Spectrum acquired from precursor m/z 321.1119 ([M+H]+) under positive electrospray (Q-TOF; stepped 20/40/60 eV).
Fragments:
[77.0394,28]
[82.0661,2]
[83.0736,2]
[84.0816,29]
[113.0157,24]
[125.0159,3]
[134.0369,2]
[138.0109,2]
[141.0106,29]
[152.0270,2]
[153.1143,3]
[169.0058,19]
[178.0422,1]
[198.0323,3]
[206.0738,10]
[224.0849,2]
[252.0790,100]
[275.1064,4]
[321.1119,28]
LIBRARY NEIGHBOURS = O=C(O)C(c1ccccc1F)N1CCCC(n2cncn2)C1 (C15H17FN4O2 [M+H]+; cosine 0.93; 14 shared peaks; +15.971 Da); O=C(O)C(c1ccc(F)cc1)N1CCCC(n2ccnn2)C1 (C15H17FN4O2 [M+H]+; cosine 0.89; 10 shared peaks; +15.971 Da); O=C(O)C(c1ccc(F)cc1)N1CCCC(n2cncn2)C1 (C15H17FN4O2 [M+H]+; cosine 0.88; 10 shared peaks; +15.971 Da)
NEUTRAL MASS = 320.1040
CANDIDATE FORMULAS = C15H17ClN4O2 (+1.9 ppm), C13H13F5N4 (-4.4 ppm), C11H23F2O4PS (+7.3 ppm), C9H22Cl2N4O4 (+8.8 ppm); 69 CHNOPSFCl formulas within 10 ppm
FORMULA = C15H17ClN4O2
FRAGMENTS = 252.0790 C13H15ClNO2+, 141.0106 C7H6ClO+, 113.0157 C6H6Cl+, 84.0816 C5H10N+, 77.0394 C6H5+
DIAGNOSTIC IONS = 125.0159 = chlorobenzyl; 84.0816 = tetrahydropyridinium (piperidine type); 77.0394 = phenyl
GROUPS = carboxylic acid; tertiary amine; benzene ring; piperidine; aryl chloride
SMILES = C1CCN(C(C(=O)O)c2cccc(Cl)c2)CC1n1cncn1
